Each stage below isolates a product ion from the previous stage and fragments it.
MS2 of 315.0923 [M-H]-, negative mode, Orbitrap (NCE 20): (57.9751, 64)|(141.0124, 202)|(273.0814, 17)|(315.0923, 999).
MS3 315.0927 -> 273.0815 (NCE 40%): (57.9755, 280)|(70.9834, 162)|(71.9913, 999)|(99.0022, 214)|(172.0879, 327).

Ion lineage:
C15H15N4O2S- -(C2H2O)-> C13H13N4OS-
What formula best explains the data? C15H16N4O2S
Structure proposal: CC(=O)Nc1nc(C(=O)Nc2ccc3c(c2)N(C)CC3)cs1
